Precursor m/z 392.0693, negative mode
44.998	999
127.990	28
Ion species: [M+HCOO]-
Exact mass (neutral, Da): 347.0707
Formula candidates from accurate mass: C13H18ClN3O4S (+1.3 ppm), C10H20F2N3O2PS2 (+2.4 ppm), C16H14ClF4NO (+3.1 ppm), C13H11FN7O2P (+4.3 ppm); 54 CHNOPSFCl formulas within 5 ppm
Provide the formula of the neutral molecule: C13H18ClN3O4S
Q: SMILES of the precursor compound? CN(CC(=O)N1CCC(Oc2ccncc2Cl)C1)S(C)(=O)=O
Which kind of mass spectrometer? Orbitrap ID-X
Which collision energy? NCE 15%
